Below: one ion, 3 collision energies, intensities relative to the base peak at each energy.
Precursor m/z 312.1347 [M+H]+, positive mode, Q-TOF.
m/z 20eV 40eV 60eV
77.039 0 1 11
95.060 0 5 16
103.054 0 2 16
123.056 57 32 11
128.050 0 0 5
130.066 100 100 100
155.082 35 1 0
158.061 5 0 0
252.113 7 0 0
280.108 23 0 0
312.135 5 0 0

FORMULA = C17H17N3O3
SMILES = COC(=O)c1[nH]c(C)cc1NC(=O)Cc1c[nH]c2ccccc12
NAME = methyl 3-[2-(1H-indol-3-yl)acetamido]-5-methyl-1H-pyrrole-2-carboxylate
